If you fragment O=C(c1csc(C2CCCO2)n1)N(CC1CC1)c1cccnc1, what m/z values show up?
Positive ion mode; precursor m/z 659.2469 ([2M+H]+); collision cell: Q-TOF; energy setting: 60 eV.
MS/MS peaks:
[
{182.0275, 999} C8H8NO2S+
{276.0799, 839} C13H14N3O2S+
{175.0869, 277} C10H11N2O+
{184.0222, 52}
{278.0758, 30} C16H12N3S+
{258.0591, 23}
]
CCS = 252.1
